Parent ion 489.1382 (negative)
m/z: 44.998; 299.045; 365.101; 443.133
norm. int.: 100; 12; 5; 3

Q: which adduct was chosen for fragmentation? [M+HCOO]-. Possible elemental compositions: C11H28Cl2F2N8O2S (-0.2 ppm), C20H24N6O2S2 (-0.5 ppm), C13H26Cl2N8O5 (-0.7 ppm), C24H25FO5S (-1.5 ppm), C13H22F2N6O9 (-3.7 ppm); 140 CHNOPSFCl formulas within 5 ppm. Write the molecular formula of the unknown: C24H25FO5S. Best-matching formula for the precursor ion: C25H26FO7S-. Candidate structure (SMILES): Cc1ccc(C2OC(CO)C(O)C(O)C2O)cc1Cc1ccc(-c2ccc(F)cc2)s1. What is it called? Canagliflozin. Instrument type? Orbitrap ID-X. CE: NCE 20.
